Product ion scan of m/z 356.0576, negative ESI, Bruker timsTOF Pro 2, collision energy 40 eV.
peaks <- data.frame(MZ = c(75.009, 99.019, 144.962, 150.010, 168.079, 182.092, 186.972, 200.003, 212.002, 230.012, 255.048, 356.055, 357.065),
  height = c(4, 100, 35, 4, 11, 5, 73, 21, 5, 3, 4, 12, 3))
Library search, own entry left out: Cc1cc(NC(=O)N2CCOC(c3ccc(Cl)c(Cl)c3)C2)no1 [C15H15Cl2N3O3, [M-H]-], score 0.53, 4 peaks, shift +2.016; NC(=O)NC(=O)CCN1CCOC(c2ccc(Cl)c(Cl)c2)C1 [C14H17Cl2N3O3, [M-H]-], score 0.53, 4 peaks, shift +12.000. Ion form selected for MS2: [M-H]-. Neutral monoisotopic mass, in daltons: 357.0647. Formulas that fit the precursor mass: C15H17Cl2N3O3 (+0.5 ppm), C11H9F6N5O2 (-3.3 ppm), C16H11F4NO4 (+6.9 ppm); 124 CHNOPSFCl formulas within 10 ppm. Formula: C15H17Cl2N3O3. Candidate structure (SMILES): O=C1CNC(=O)N1CCN1CCOC(c2ccc(Cl)c(Cl)c2)C1.
